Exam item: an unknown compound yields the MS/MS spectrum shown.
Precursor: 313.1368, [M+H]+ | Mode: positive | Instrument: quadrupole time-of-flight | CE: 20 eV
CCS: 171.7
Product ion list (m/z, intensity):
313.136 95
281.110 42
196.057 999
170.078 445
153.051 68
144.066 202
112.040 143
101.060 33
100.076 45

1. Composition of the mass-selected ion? C15H19F2N2O3+
2. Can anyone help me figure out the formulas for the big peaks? 196.057 C10H8F2NO+; 170.078 C9H10F2N+; 144.066 C6H10NO3+
3. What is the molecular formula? C15H18F2N2O3
4. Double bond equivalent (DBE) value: 7
5. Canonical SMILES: COC(=O)CCCNC(=O)N1CCc2c(F)ccc(F)c2C1
